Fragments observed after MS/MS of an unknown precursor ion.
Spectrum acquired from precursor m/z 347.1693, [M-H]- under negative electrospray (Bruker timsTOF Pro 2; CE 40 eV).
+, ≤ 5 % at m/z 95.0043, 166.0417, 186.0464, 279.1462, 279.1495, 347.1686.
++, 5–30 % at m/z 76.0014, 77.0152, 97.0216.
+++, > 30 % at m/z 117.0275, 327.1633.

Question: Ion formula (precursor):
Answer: C18H21F2N4O-
Question: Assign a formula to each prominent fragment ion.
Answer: 327.1633 C18H20FN4O-, 117.0275 C4H3F2N2-
Question: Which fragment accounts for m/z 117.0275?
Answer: C4H3F2N2-
Question: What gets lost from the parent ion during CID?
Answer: FH (hydrogen fluoride) to 327.1633
Question: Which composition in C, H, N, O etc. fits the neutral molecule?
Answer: C18H22F2N4O
Question: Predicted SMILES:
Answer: Cc1ccccc1CN1CCC(NC(=O)c2cc(C(F)F)[nH]n2)CC1
